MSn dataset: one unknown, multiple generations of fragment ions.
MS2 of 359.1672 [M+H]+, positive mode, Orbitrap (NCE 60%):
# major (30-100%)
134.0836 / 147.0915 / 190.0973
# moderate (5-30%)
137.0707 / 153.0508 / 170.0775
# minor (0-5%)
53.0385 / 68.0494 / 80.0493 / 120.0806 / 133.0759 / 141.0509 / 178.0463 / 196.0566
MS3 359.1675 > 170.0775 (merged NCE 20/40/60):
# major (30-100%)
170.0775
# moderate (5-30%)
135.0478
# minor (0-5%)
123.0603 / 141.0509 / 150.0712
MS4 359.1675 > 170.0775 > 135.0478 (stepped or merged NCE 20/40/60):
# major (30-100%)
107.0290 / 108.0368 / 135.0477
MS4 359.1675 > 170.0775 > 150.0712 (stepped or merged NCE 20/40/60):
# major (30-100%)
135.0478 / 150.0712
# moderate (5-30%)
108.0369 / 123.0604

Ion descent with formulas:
C19H21F2N4O+ -(C10H11N3O)-> C9H10F2N+ -(CH4F)-> C8H6FN+
C19H21F2N4O+ -(C10H11N3O)-> C9H10F2N+ -(FH)-> C9H9FN+
formula: C19H20F2N4O
smiles: O=C(NCCc1cnc(C2CC2)nc1)N1CCc2c(F)ccc(F)c2C1
